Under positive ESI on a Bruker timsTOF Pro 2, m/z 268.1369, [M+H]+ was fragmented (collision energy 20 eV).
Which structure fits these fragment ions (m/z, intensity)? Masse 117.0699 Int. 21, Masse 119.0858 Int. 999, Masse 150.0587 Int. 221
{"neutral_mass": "267.1293", "formula": "C14H21NO2S", "groups": "sulfone, tertiary amine, benzene ring", "smiles": "c1ccc(C)cc1C(C)N1CCCS(=O)(=O)CC1"}
